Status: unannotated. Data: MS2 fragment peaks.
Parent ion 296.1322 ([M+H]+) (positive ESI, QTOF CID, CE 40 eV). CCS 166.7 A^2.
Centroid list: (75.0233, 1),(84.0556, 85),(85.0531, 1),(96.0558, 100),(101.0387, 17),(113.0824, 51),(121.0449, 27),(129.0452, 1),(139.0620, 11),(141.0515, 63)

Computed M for [M+H]+: 296.1322 - 1.0073 = 295.1249
Candidates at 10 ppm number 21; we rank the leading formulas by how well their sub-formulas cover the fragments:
C13H15F2N5O +1.5 ppm, 100%
C9H22N5O2PS +5.9 ppm, 95%
C8H21N7OS2 +0.1 ppm, 92%
C10H22ClN5OS +5.3 ppm, 92%
Since C13H15F2N5O explains more fragment intensity than any rival, it was chosen (+1.5 ppm, RDBE 8).
Fragment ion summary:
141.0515 C8H7F2+, loss of C5H9N5O
139.0620 C5H7N4O+, loss of C8H9F2N
121.0449 C8H6F+, loss of C5H10FN5O
113.0824 C4H9N4+, loss of C9H7F2NO
101.0387 C8H5+, loss of C5H11F2N5O
96.0558 C4H6N3+, loss of C9H10F2N2O
84.0556 C3H6N3+, loss of C10H10F2N2O
Structural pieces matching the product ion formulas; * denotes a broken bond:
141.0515 *C(C)c1ccc(F)cc1F
139.0620 *C(=O)NCc1ncnn1C
113.0824 *NCc1ncnn1C
96.0558 *Cc1ncnn1C
Assigned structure CC(NC(=O)NCc1ncnn1C)c1ccc(F)cc1F; molecular formula C13H15F2N5O.
